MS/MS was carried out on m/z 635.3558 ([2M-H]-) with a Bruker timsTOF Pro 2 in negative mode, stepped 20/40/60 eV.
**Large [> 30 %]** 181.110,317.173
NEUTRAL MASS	318.1804
FORMULA	C15H22N6O2
SMILES	Cc1cc(C)n(CC(=O)N(C)CC2OCCC2c2ncn[nH]2)n1
NAME	2-(3,5-dimethyl-1H-pyrazol-1-yl)-N-methyl-N-{[(2S,3S)-3-(1H-1,2,4-triazol-5-yl)oxolan-2-yl]methyl}acetamide
